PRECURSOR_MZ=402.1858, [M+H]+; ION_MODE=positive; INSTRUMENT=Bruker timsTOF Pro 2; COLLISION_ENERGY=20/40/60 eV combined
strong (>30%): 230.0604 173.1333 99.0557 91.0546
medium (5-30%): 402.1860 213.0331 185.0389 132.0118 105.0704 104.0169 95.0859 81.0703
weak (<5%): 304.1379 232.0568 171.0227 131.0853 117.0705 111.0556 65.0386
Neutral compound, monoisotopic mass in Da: 401.1773. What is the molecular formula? C21H27N3O3S. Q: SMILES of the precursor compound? c1ccccc1C(NC(=O)CSCC(=O)Nc1cc(C)on1)C1CCCCC1.
